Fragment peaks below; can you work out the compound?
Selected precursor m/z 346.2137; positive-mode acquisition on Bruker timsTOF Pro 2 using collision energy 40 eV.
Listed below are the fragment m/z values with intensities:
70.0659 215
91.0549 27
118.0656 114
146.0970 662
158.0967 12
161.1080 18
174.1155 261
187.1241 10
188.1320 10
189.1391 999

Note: [M+H]+ assumed; M = 346.2137 - 1.0073 = 345.2064 Da.
Taking C19H27N3O3 from the 26 candidates at 10 ppm (+3.4 ppm error, RDBE 8).
Subformula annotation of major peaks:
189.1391 C12H17N2+, loss of C7H11NO3
174.1155 C11H14N2+, loss of C8H14NO3
146.0970 C10H12N+, loss of C9H16N2O3
118.0656 C8H8N+, loss of C11H20N2O3
70.0659 C4H8N+, loss of C15H20N2O3; pyrrolinium (proline/pyrrolidine immonium)
The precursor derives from (2R)-1-{3-[4-(3-methylphenyl)piperazin-1-yl]propanoyl}pyrrolidine-2-carboxylic acid (C19H27N3O3), SMILES Cc1cccc(N2CCN(CCC(=O)N3CCCC3C(=O)O)CC2)c1.
